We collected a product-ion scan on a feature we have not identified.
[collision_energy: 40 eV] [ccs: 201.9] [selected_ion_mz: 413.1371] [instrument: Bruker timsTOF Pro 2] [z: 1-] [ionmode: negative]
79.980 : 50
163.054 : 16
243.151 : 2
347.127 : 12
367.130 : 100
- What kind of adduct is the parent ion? [M+HCOO]-
- What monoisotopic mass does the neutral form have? 368.1381
- Formula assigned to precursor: C16H24F3N2O5S-
- Major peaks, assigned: 367.130 C15H22F3N2O3S-, 163.054 C5H11N2O2S-, 79.980 H2NO2S-
- Label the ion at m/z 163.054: C5H11N2O2S-
- Which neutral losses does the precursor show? CH2O2 (formic acid from the adduct) to 367.130
- Top-ranked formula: C15H23F3N2O3S
- What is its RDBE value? 4
- What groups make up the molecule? amide, sulfonamide, piperidine, trifluoromethyl
- Compound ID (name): rac-1-[(2R,3R)-3-(trifluoromethyl)bicyclo[2.2.2]octane-2-carbonyl]piperidine-4-sulfonamide
- Candidate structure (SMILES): NS(=O)(=O)C1CCN(C(=O)C2C3CCC(CC3)C2C(F)(F)F)CC1
